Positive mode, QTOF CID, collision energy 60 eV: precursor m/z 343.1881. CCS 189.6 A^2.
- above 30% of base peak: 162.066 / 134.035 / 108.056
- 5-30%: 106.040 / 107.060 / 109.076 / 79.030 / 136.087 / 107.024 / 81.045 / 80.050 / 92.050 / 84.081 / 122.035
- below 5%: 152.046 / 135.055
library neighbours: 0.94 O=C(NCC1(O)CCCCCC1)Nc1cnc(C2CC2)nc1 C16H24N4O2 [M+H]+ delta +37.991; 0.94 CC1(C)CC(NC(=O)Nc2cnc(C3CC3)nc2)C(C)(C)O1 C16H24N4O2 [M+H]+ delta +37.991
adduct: [M+H]+
neutral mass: 342.1804
candidate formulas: C15H31ClO6 (-0.3 ppm), C17H22N6O2 (+1.2 ppm), C16H27ClN4O2 (-4.2 ppm), C14H28F2N2O3S (+5.7 ppm); 44 CHNOPSFCl formulas within 10 ppm
formula: C17H22N6O2
smiles: CCc1nc(C2(NC(=O)Nc3cnc(C4CC4)nc3)CCCC2)no1
